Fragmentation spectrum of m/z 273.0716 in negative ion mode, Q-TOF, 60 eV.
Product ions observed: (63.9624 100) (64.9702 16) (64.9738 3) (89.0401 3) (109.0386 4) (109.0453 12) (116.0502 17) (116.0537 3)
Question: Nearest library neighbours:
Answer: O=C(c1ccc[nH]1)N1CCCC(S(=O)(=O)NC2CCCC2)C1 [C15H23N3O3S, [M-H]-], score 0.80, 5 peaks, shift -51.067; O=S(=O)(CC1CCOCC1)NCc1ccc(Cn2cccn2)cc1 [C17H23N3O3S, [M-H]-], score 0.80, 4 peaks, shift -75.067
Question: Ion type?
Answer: [M-H]-
Question: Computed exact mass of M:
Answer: 274.0787
Question: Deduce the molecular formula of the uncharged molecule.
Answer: C11H15FN2O3S
Question: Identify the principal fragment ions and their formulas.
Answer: 109.0453 C7H6F-; 64.9702 HO2S-; 63.9624 O2S-
Question: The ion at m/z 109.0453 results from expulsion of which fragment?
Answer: C4H8N2O3S
Question: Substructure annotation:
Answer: amide, sulfonamide, benzene ring, aryl fluoride
Question: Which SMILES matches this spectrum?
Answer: Fc1ccccc1CS(=O)(=O)NCC(=O)NCC
